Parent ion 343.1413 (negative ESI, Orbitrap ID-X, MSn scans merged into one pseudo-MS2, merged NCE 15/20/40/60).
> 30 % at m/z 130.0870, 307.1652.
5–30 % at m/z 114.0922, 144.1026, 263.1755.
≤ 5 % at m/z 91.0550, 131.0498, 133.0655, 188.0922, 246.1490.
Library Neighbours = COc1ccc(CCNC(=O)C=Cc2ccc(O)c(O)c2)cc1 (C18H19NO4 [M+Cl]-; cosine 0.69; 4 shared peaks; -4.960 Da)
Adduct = [M+Cl]-
Neutral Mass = 308.1736
Formula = C16H24N2O4
Fragments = 307.1652 C16H23N2O4-; 263.1755 C15H23N2O2-; 144.1026 C7H14NO2-; 130.0870 C6H12NO2-; 114.0922 C6H12NO-
Neutral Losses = ClH (hydrogen chloride) to 307.1652
Class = Hybrid peptides
Np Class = Amino acids and Peptides; Small peptides; Dipeptides
Groups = carboxylic acid; amide; alcohol; primary amine; benzene ring
Smiles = CC(C)CC(NC(=O)C(O)C(N)Cc1ccccc1)C(=O)O
Name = Bestatin
Main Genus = Streptomyces
